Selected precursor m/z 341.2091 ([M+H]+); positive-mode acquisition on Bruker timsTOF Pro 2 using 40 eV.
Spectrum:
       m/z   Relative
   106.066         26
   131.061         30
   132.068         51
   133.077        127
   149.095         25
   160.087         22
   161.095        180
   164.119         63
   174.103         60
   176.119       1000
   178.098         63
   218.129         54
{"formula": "C18H24N6O", "smiles": "CCNC(=O)c1ccc(N2CCCC2c2ccc(N(C)C)nn2)nc1"}
